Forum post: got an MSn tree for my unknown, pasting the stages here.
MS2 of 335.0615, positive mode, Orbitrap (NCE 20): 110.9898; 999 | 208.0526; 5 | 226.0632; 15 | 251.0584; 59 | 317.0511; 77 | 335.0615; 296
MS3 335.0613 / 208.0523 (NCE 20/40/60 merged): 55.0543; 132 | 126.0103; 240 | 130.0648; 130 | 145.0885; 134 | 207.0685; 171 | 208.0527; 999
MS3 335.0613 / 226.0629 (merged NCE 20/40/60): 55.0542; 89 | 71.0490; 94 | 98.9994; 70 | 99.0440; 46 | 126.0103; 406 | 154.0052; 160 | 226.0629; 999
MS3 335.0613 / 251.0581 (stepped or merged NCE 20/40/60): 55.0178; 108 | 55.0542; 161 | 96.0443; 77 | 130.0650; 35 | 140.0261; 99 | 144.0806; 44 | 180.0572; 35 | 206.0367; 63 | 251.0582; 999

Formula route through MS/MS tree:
C16H16ClN2O2S+, minus C5H5NOS gives C11H11ClNO+
C16H16ClN2O2S+, minus C4H4S gives C12H12ClN2O2+
Adduct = [M+H]+
Formula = C16H15ClN2O2S
Smiles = c1ccsc1C(=O)NCC1CC(=O)N(c2ccc(Cl)cc2)C1
